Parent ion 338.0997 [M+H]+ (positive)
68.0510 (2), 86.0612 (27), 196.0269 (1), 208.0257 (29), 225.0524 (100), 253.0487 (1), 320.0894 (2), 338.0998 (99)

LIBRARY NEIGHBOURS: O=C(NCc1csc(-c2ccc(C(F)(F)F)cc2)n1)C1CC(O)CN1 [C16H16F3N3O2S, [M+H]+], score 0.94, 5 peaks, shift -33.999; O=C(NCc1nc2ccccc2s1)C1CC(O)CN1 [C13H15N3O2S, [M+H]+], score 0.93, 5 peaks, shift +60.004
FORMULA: C15H19N3O2S2
FRAGMENTS: 225.0524 C10H13N2S2+, 208.0257 C10H10NS2+, 86.0612 C4H8NO+
SMILES: Cc1nc(-c2ccc(CCNC(=O)C3CC(O)CN3)s2)cs1
NAME: 4-hydroxy-N-{2-[5-(2-methyl-1,3-thiazol-4-yl)thiophen-2-yl]ethyl}pyrrolidine-2-carboxamide
INSTRUMENT: Bruker timsTOF Pro 2
COLLISION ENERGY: 20 eV
CCS: 171.8
